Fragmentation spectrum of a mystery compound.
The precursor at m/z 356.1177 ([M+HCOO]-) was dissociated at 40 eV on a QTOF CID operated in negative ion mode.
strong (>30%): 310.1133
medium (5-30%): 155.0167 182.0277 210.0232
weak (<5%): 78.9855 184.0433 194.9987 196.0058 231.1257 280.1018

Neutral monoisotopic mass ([M+HCOO]-): 356.1177 - 44.9982 = 311.1195 Da
Of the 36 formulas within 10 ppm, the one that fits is C15H21NO4S (+1.2 ppm, RDBE 6).
Key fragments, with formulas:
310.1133 C15H20NO4S-, loss of formic acid from the adduct (CH2O2)
210.0232 C9H8NO3S-, loss of C7H14O3
196.0058 C8H6NO3S-, loss of C8H16O3
182.0277 C8H8NO2S-, loss of C8H14O4
155.0167 C7H7O2S-, loss of C9H15NO4
Putative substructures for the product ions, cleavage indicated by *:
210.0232 *C(=O)NCc1cccc(S(C)(=O)=O)c1
196.0058 *C(=O)NCc1cccc(S(*)(=O)=O)c1
182.0277 *NCc1cccc(S(C)(=O)=O)c1
155.0167 *c1cccc(S(C)(=O)=O)c1
This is N-[(3-methanesulfonylphenyl)methyl]-4-methyloxane-4-carboxamide (C15H21NO4S): c1(S(C)(=O)=O)cccc(CNC(=O)C2(C)CCOCC2)c1
